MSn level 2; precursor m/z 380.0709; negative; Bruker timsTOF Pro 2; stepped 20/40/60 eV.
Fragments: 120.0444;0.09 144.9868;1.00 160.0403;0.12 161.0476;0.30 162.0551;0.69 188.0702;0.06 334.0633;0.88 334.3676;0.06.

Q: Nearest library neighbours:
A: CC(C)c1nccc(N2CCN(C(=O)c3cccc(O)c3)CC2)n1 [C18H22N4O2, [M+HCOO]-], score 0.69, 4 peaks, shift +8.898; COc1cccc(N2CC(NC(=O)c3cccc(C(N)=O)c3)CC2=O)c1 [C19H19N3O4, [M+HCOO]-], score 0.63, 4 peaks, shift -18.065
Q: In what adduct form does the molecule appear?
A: [M+HCOO]-
Q: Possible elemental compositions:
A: C17H15ClFNO3 (+0.7 ppm), C26H9N (-2.4 ppm), C12H15F2N3O4S (-7.3 ppm); 89 CHNOPSFCl formulas within 10 ppm
Q: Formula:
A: C17H15ClFNO3
Q: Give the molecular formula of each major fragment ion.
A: 334.0633 C17H14ClFNO3-, 162.0551 C9H8NO2-, 160.0403 C9H6NO2-, 144.9868 C6H3ClFO-, 120.0444 C7H6NO-
Q: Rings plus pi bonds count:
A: 10
Q: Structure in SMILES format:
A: C(COc1ccc2c(c1)NC(=O)CC2)Oc1ccc(F)cc1Cl
